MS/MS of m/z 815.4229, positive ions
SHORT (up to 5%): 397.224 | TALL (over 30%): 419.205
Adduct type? [2M+Na]+. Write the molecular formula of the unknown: C22H28N4O3. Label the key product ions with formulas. 419.205 C22H28N4NaO3+. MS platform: Bruker timsTOF Pro 2. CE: 20/40/60 eV combined. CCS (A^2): 271.7.
